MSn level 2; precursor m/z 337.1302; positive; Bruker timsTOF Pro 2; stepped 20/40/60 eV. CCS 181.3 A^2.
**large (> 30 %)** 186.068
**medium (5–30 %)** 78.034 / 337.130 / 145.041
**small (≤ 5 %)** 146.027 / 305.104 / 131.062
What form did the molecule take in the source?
[M+H]+
Formula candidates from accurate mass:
C11H16N10OS (0.0 ppm), C18H16N4O3 (+2.0 ppm), C13H17ClN8O (+4.6 ppm), C8H22F2N6O2S2 (+4.6 ppm), C15H17F5N2O (-9.5 ppm); 67 CHNOPSFCl formulas within 10 ppm
Which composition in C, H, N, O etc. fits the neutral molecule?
C18H16N4O3
Structural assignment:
COC(=O)c1ccccc1NC(=O)c1cnn(-c2ccccn2)c1C
